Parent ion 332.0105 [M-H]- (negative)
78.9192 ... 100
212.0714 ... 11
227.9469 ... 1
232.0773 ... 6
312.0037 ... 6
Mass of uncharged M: 333.0176
Assigned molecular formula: C13H14BrF2NO2
Are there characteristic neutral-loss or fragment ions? 78.9192 = bromide
What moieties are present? amide; benzene ring; aryl fluoride; aryl bromide
Which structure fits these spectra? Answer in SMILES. c1c(F)c(Br)cc(NC(=O)CCC2CCOC2)c1F
MS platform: Bruker timsTOF Pro 2
Which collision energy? 40 eV
Collision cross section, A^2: 166.5
